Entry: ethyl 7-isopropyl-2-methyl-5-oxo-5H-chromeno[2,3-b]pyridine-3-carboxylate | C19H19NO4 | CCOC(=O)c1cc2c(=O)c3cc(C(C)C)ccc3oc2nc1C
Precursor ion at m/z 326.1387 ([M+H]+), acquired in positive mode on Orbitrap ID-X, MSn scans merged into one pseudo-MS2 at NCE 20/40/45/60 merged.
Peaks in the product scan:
>30%	326.1388 [C19H20NO4+] 298.1075 [C17H16NO4+] 282.0761 [C16H12NO4+]
5-30%	256.0602 [C14H10NO4+] 252.1017 [C16H14NO2+] 280.0968 [C17H14NO3+] 236.0705 [C15H10NO2+] 283.0838 [C16H13NO4+] 210.0550 [C13H8NO2+]
<5%	264.0653 [C16H10NO3+] 255.0524 [C14H9NO4+] 237.0784 [C15H11NO2+] 238.0498 [C14H8NO3+]
